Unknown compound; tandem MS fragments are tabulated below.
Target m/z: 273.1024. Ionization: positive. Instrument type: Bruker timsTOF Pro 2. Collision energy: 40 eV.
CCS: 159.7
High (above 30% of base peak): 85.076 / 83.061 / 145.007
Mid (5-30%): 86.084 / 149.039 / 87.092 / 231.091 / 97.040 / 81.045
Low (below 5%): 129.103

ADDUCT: [M+H]+
NEUTRAL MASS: 272.0943
PRECURSOR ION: C10H17N4O3S+
FRAGMENTS: 149.039 C4H9N2O2S+, 145.007 C4H5N2O2S+, 86.084 C4H10N2+, 85.076 C4H9N2+, 83.061 C4H7N2+
FORMULA: C10H16N4O3S
RDBE: 5
GROUPS: amide, sulfonamide, piperazine, pyrazole
SMILES: CC(=O)N1CCN(S(=O)(=O)c2cn[nH]c2C)CC1
